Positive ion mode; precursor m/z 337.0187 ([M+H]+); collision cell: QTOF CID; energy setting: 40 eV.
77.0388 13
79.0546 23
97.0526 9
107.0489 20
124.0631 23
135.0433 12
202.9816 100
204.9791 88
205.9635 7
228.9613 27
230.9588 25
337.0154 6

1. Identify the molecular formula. C14H13BrN2O3
2. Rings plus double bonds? 9
3. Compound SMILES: Cn1cc(NC(=O)C2CC2c2ccco2)cc(Br)c1=O
